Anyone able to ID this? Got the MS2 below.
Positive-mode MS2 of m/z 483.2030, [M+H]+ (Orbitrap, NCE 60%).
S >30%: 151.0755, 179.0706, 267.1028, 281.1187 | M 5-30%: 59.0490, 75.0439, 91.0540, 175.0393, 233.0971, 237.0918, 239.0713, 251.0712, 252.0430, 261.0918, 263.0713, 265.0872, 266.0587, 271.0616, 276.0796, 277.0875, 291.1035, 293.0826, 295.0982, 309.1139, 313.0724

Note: [M+H]+ assumed; M = 483.2030 - 1.0073 = 482.1957 Da.
146 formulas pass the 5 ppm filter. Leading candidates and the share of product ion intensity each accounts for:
C28H26N4O4 +0.7 ppm, 100%
C21H26N10O2S -0.8 ppm, 97%
C27H30O8 +3.4 ppm, 100%
Coverage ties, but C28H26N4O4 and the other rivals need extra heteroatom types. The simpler C27H30O8 is right (+3.4 ppm; RDBE 13).
Working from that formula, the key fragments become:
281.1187 C18H17O3+, loss of C9H14O5
267.1028 C17H15O3+, loss of C10H16O5
265.0872 C17H13O3+, loss of C10H18O5
179.0706 C10H11O3+, loss of C17H20O5
151.0755 C9H11O2+, loss of C18H20O6
Top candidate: Heteroclitin D, C27H30O8, SMILES CC=C(C)C(=O)OC1c2cc3c(c4c2C2(CO4)C(=O)C(OC)=C(OC)C=C2CC(C)C1C)OCO3
NP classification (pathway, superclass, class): Shikimates and Phenylpropanoids / Lignans / Dibenzocyclooctadienes lignans
